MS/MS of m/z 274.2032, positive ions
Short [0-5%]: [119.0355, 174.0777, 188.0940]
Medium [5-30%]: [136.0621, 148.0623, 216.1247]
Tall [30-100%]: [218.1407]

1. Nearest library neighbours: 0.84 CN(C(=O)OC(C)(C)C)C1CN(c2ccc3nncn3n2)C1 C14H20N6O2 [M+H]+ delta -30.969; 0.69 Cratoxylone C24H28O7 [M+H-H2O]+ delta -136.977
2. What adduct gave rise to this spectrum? [M+H]+
3. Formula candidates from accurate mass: C12H24FN5O (-2.1 ppm), C15H23N5 (+2.1 ppm), C14H28ClN3 (-4.6 ppm), C14H27NO4 (+7.0 ppm)
4. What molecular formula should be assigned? C15H23N5
5. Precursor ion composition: C15H24N5+
6. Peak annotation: 218.1407 C11H16N5+, 216.1247 C11H14N5+, 148.0623 C6H6N5+
7. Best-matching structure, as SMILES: C1CC(C)CCN1c1ncnc2c1cnn2C(C)(C)C
8. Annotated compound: 1-{1-tert-butyl-1H-pyrazolo[3,4-d]pyrimidin-4-yl}-4-methylpiperidine
9. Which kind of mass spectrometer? Bruker timsTOF Pro 2
10. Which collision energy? 40 eV
11. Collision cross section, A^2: 168.1
